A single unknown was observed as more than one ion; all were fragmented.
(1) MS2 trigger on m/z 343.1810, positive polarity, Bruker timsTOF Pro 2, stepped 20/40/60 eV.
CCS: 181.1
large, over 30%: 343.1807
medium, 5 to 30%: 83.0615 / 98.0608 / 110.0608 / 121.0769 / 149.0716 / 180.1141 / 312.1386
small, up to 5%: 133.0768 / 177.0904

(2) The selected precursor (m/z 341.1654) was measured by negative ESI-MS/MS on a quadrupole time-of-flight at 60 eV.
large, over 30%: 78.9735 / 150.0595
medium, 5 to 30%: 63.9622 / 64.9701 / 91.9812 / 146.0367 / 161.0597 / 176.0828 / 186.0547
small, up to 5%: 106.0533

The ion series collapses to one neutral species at 342.1737 from 343.1810 as [M+H]+; 342.1727 from 341.1654 as [M-H]-.
FORMULA	C15H26N4O3S
FRAGMENTS	from the [M-H]- precursor, 176.0828 C9H10N3O-, 150.0595 C5H12NO2S-, 78.9735 HNO2S-, 64.9701 HO2S-, 63.9622 O2S-
SMILES	CN1C(=O)CC(CNS(=O)(=O)CC(C)(C)C)C1c1nccn1C
